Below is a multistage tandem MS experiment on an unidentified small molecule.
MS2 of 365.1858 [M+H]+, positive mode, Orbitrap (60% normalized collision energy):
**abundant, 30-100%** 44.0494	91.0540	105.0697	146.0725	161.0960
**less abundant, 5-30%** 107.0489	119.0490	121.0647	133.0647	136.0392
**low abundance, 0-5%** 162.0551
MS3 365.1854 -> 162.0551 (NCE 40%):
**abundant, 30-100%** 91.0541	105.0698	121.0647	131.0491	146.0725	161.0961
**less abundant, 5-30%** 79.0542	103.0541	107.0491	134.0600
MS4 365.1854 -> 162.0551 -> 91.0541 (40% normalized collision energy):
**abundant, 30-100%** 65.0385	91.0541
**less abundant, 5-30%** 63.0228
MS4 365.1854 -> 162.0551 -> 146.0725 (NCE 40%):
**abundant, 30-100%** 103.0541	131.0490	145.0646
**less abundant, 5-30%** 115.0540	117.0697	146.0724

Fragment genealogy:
C22H25N2O3+ -(C13H17NO)-> C9H8NO2+ -(C2HNO2)-> C7H7+
1. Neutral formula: C22H24N2O3
2. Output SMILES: O=C1c2ccccc2C(C(=O)NCC2(c3ccccc3OC)CC2)CN1C
